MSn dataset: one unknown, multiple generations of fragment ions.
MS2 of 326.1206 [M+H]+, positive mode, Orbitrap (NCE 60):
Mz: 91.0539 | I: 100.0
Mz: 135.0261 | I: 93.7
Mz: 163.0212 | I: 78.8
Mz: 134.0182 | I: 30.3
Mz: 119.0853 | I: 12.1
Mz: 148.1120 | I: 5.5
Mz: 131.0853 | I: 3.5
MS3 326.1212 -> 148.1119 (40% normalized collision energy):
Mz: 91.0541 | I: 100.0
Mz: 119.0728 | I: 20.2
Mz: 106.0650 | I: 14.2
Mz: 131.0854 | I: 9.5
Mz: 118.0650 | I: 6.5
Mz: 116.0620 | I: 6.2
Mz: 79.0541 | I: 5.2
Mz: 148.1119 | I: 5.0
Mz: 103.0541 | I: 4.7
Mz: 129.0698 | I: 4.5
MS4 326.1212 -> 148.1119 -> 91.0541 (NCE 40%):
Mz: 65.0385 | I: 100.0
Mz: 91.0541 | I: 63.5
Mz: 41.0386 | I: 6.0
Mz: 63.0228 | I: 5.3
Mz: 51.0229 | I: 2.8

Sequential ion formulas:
C19H20NO2S+ -(C9H6O2S)-> C10H14N+ -(C3H7N)-> C7H7+
1. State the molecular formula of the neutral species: C19H19NO2S
2. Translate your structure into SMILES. CCC(C(=O)NCc1cc(-c2ccoc2)cs1)c1ccccc1
